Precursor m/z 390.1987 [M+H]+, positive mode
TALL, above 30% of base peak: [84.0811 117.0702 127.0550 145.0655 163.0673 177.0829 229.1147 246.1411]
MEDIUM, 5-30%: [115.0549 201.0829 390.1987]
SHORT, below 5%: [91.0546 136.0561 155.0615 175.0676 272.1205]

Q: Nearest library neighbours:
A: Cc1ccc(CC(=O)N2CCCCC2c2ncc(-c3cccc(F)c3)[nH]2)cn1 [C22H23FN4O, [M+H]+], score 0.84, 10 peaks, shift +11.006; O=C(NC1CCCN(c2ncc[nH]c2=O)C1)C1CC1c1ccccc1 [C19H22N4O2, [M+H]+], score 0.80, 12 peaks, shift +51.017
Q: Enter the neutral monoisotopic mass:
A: 389.1903
Q: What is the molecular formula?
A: C24H24FN3O
Q: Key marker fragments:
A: 91.0546 = benzyl/tropylium; 84.0811 = tetrahydropyridinium (piperidine type)
Q: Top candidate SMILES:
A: O=C(C1CC1c1ccccc1)N1CCCCC1c1nc(-c2cccc(F)c2)c[nH]1
Q: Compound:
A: 2-[4-(3-fluorophenyl)-1H-imidazol-2-yl]-1-[(1S,2S)-2-phenylcyclopropanecarbonyl]piperidine
Q: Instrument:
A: Bruker timsTOF Pro 2
Q: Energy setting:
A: 40 eV
Q: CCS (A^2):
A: 201.8
